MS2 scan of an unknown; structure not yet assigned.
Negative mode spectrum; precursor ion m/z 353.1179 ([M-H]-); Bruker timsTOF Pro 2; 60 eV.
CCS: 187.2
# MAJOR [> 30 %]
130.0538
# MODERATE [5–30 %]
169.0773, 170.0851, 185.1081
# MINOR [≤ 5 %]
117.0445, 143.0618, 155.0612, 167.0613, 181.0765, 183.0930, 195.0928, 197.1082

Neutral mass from [M-H]-: 353.1179 + 1.0073 = 354.1252 Da.
90 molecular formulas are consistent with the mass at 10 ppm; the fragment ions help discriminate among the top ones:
C14H16F2N6O3 -0.1 ppm, 100%
C16H22N2O5S +0.7 ppm, 100%
C19H19ClN4O +1.2 ppm, 100%
C18H19N4O2P +1.7 ppm, 100%
C17H18N6OS -3.1 ppm, 100%
C19H19ClN4O and C14H16F2N6O3 tie on the fragments. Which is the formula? C19H19ClN4O (+1.2 ppm, RDBE 12).
Major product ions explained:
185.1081 C12H13N2-, loss of C7H5ClN2O
170.0851 C11H10N2-, loss of C8H8ClN2O
169.0773 C11H9N2-, loss of C8H9ClN2O
167.0613 C11H7N2-, loss of C8H11ClN2O
155.0612 C10H7N2-, loss of C9H11ClN2O
130.0538 C8H6N2-, loss of C11H12ClN2O
Interpreted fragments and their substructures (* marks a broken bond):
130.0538 *Cc1nc2ccccc2[nH]1
Identified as 2-{[1-(5-chloropyridine-2-carbonyl)piperidin-4-yl]methyl}-1H-1,3-benzodiazole (C19H19ClN4O); SMILES: O=C(c1ccc(Cl)cn1)N1CCC(Cc2nc3ccccc3[nH]2)CC1
